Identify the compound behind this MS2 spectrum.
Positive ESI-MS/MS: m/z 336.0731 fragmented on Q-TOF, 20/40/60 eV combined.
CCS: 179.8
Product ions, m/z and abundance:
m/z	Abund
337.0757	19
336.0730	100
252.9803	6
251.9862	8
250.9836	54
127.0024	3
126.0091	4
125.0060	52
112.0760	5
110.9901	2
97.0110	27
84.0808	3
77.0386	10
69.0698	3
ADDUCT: [M+H]+
NEUTRAL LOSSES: C5H11N (piperidine) to 250.9836
FORMULA: C16H17NO3S2
SMILES: O=C(c1ccc(S(=O)(=O)c2ccccc2)s1)N1CCCCC1
